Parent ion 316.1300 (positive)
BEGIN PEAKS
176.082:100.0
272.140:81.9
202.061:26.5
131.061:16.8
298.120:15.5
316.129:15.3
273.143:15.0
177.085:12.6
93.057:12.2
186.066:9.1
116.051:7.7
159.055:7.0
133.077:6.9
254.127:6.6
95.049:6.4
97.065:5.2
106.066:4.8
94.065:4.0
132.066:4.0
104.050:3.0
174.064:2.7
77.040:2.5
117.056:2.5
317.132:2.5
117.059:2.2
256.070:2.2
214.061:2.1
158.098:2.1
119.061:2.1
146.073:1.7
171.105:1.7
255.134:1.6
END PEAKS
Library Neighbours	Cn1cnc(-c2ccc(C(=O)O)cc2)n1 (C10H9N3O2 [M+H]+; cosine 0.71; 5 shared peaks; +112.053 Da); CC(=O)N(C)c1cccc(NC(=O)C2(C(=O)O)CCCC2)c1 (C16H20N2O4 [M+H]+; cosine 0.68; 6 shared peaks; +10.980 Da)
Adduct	[M+H]+
Formula	C16H17N3O4
Neutral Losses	CO2 (carbon dioxide) to 272.140
Smiles	CC1(C)CC1(C(=O)O)C(=O)Nc1cccc(-n2cc[nH]c2=O)c1
Instrument	Bruker timsTOF Pro 2
Collision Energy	stepped 20/40/60 eV
Ccs	174.9
